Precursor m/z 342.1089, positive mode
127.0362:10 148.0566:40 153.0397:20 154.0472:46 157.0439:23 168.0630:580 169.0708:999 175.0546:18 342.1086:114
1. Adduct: [M+H]+
2. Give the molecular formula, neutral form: C15H17F2N3O2S
3. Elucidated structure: CC(C)n1cnc(S(=O)(=O)N2CCCc3cc(F)cc(F)c32)c1
4. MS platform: Bruker timsTOF Pro 2
5. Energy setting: stepped 20/40/60 eV
6. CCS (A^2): 175.8
